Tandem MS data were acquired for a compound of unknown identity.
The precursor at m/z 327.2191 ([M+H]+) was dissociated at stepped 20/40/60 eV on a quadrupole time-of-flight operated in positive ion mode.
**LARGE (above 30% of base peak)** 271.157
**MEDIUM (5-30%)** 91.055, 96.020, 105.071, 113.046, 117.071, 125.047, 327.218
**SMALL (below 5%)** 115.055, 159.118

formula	C19H26N4O
groups	amide; benzene ring; piperidine
smiles	CC1(c2ccccc2)CCCN(C(=O)c2ncn(C(C)(C)C)n2)C1
